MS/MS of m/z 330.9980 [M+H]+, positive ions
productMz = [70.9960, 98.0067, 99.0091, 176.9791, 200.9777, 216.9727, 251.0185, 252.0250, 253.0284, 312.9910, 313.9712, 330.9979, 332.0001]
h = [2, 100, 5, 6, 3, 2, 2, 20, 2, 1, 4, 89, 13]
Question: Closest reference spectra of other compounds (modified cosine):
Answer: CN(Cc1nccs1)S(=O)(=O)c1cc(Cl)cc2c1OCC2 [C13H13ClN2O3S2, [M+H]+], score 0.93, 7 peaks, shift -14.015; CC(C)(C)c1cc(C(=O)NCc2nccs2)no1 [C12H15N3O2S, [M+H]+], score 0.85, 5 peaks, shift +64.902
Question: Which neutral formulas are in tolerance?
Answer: C6H10ClF3N2O6S (+2.1 ppm), C12H11ClN2O3S2 (+2.3 ppm), C8H12F5O2PS2 (-8.9 ppm); 116 CHNOPSFCl formulas within 10 ppm
Question: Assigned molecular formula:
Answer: C12H11ClN2O3S2
Question: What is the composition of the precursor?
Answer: C12H12ClN2O3S2+
Question: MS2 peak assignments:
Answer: 313.9712 C12H9ClNO3S2+; 176.9791 C4H5N2O2S2+; 98.0067 C4H4NS+
Question: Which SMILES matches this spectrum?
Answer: O=S(=O)(NCc1cscn1)c1cc(Cl)cc2c1OCC2
Question: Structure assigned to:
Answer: 5-chloro-N-[(1,3-thiazol-4-yl)methyl]-2,3-dihydro-1-benzofuran-7-sulfonamide
Question: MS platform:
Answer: Bruker timsTOF Pro 2
Question: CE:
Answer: 20 eV
Question: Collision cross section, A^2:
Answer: 173.0
